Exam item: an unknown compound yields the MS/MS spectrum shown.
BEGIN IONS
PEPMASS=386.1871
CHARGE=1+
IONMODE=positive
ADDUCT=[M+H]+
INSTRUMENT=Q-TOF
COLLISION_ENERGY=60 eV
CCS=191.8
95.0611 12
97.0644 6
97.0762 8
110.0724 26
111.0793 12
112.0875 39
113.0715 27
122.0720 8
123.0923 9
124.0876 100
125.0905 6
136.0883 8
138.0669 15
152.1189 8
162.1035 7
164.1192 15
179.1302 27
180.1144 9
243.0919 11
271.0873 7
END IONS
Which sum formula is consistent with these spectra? C16H27N5O4S
Inferred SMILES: Cc1cc(N2CCCC(NS(=O)(=O)N3CC(C)OC(C)C3)C2=O)n(C)n1
